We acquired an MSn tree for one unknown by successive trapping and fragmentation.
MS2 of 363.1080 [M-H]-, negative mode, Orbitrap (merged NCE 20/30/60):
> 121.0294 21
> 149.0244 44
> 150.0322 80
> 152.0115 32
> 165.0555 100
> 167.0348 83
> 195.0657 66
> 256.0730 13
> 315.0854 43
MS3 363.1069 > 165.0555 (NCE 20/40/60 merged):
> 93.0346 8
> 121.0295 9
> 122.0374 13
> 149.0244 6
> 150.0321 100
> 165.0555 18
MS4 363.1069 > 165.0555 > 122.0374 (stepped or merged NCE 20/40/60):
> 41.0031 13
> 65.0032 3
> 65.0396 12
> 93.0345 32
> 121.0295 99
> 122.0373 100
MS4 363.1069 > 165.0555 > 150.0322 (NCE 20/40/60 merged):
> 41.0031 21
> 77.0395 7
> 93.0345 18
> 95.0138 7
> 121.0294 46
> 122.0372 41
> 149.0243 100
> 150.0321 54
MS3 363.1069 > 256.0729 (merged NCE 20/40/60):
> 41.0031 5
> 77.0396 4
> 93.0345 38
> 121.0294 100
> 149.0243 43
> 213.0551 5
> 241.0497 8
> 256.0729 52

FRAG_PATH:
C18H19O8- -(C9H10O5)-> C9H9O3- -(C2H3O)-> C7H6O2-
C18H19O8- -(C9H10O5)-> C9H9O3- -(CH3)-> C8H6O3-
C18H19O8- -(C3H7O4)-> C15H12O4-
Q: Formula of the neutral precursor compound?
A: C18H20O8
Q: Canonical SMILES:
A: COc1cc(C(=O)O)ccc1Oc1ccc(C(O)C(O)CO)cc1OC
